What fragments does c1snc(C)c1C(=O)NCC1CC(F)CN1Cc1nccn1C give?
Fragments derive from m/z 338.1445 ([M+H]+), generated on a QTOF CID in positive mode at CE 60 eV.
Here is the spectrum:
Small peaks [<5%]: 114.072 [C6H9FN+]. Mid-size peaks [5-30%]: 84.975; 94.066. Big peaks [>30%]: 95.061; 126.001 [C5H4NOS+].
Ion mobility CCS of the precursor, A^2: 174.5
